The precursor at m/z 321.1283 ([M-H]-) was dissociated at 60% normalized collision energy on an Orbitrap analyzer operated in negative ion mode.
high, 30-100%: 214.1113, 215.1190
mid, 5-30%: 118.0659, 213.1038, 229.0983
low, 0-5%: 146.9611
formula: C16H22N2O3S
fragments: 215.1190 C13H15N2O-; 214.1113 C13H14N2O-; 213.1038 C13H13N2O-; 118.0659 C8H8N-
groups: amide; aniline nitrogen; sulfonamide; benzene ring
smiles: CC(C)S(=O)(=O)Nc1ccc2c(c1)CN(C(=O)C1CC1)CC2
